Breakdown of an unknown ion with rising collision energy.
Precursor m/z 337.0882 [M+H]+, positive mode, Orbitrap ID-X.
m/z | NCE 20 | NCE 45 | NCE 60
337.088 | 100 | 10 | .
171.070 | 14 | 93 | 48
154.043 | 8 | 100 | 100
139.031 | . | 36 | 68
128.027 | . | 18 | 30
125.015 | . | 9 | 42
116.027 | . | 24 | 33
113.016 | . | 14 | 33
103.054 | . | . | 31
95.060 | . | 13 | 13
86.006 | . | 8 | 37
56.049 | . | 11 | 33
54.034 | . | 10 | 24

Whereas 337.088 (C15H18ClN4OS+) is the most intense fragment under gentle conditions, 154.043 (C6H8N3S+) prevails under harsh ones.
Which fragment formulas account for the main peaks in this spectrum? 171.070 C6H11N4S+; 154.043 C6H8N3S+; 139.031 C8H8Cl+; 128.027 C4H6N3S+; 125.015 C7H6Cl+; 116.027 C3H6N3S+; 113.016 C4H5N2S+; 103.054 C8H7+. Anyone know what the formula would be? C15H17ClN4OS. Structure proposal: Cc1nnc(N2CC(NC(=O)CCc3cccc(Cl)c3)C2)s1.
